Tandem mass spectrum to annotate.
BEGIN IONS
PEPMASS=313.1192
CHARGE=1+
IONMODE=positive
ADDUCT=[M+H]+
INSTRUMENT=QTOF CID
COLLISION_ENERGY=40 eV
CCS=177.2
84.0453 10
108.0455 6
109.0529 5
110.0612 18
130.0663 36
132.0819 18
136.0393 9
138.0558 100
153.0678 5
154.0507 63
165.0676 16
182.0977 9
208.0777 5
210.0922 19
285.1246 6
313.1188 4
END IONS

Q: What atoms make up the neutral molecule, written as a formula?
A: C17H16N2O4
Q: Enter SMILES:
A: Cn1cc(C(=O)N2Cc3ccccc3CC2C(=O)O)ccc1=O
Q: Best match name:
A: 2-(1-methyl-6-oxo-1,6-dihydropyridine-3-carbonyl)-1,2,3,4-tetrahydroisoquinoline-3-carboxylic acid
